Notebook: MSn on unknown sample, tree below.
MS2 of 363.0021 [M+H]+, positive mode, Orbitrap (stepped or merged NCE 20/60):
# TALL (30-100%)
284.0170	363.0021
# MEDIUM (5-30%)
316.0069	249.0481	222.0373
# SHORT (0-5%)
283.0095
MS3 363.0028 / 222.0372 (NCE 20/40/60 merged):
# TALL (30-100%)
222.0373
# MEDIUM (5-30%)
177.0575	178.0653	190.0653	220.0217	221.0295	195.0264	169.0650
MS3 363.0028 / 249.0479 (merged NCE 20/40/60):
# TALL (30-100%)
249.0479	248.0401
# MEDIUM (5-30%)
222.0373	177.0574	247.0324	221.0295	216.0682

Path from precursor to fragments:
C16H12ClN2O2S2+, minus CH3ClO2S gives C15H9N2S+
MolecularFormula:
C16H11ClN2O2S2
SMILES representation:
CS(=O)(=O)c1ccc2c(c1)sc1nc(-c3ccc(Cl)cc3)cn12
Name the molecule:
2-(4-chlorophenyl)imidazo[2,1-b][1,3]benzothiazol-7-yl methyl sulfone
